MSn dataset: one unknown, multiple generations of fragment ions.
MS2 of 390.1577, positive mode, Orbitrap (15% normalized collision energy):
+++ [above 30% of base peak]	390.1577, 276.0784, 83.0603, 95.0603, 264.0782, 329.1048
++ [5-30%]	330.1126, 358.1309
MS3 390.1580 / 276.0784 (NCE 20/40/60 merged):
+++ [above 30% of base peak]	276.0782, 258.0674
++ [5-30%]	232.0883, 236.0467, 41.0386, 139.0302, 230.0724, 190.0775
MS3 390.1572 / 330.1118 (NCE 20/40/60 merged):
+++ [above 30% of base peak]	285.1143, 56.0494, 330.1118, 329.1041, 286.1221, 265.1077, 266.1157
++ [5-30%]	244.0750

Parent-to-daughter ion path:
C18H21FN5O4+, minus C5H10N2O gives C13H11FN3O3+
So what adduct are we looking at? [M+H]+. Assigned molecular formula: C18H20FN5O4. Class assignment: Diazanaphthalenes / Naphthyridines. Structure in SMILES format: CON=C1CN(c2nc3c(cc2F)c(=O)c(C(=O)O)cn3C2CC2)CC1CN. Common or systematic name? Gemifloxacin.
